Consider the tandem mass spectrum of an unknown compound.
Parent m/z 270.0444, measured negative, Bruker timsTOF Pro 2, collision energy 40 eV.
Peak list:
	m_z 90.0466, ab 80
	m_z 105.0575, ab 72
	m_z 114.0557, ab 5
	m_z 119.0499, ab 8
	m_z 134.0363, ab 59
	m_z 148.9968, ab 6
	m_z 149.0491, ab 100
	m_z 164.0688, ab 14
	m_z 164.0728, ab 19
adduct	[M-H]-
neutral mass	271.0514
precursor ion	C11H12NO5S-
fragments	134.0363 C8H6O2-; 119.0499 C8H7O-; 90.0466 C7H6-
formula	C11H13NO5S
rdbe	6
groups	ester; amide; sulfone; methoxy; benzene ring
smiles	c1cc(S(=O)(=O)CC(=O)NC)ccc1C(=O)OC
